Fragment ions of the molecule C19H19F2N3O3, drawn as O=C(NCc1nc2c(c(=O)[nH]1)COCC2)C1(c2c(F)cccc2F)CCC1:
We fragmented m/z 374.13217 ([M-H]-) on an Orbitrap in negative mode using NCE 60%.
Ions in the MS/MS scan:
strong (>30%): 296.08418 [C16H11FN3O2-] 162.03629 [C9H5FNO-]
medium (5-30%): 278.07375 [C16H9FN3O-] 276.07810 [C16H10N3O2-] 201.04716 253.07849 160.05181 [C8H6N3O-] 41.99843 [CNO-] 268.08932 [C15H11FN3O-] 111.02541 200.03938
weak (<5%): 173.05222 212.05190 248.08307 250.07890 [C15H9FN3-] 176.05016 226.04248 224.10205 209.07819 [C12H11F2O-]
